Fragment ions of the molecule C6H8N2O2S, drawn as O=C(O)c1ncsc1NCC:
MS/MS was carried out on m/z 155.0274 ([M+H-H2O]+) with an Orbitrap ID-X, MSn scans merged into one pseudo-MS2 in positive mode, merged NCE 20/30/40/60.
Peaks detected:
mz <- c(44.9794, 55.0290, 56.9794, 58.0286, 68.0494, 74.0057, 76.0181, 82.9949, 83.9903, 93.0447, 99.0010, 100.0213, 103.0290, 110.0058, 111.9850, 121.0396, 126.9958, 127.0322, 137.0167, 155.0273)
intensity <- c(11, 13, 6, 5, 2, 3, 12, 6, 10, 4, 5, 2, 17, 2, 8, 11, 25, 3, 100, 10)
